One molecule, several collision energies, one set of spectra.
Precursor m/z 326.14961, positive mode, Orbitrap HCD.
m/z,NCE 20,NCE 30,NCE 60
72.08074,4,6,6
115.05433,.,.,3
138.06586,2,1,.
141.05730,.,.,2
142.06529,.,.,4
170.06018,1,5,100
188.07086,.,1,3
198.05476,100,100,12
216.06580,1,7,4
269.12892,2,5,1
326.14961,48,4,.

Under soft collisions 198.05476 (C12H8NO2+) leads; under hard collisions 170.06018 (C11H8NO+) leads.
Q: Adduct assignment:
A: [M+H]+
Q: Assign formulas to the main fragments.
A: 198.05476 C12H8NO2+; 170.06018 C11H8NO+
Q: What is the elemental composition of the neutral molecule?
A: C18H19N3O3
Q: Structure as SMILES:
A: CC1CN(C(=O)c2cccc(Oc3ccccn3)c2)CC(=O)N1C
